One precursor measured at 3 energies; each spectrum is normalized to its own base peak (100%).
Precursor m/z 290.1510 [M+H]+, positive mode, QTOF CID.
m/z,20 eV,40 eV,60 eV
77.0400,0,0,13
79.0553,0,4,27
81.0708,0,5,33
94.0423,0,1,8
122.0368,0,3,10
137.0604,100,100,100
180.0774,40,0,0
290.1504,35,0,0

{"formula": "C15H19N3O3", "smiles": "CCc1oc(C(=O)N2CCC(c3nc(C)no3)C2)cc1C", "name": "5-[1-(5-ethyl-4-methylfuran-2-carbonyl)pyrrolidin-3-yl]-3-methyl-1,2,4-oxadiazole"}
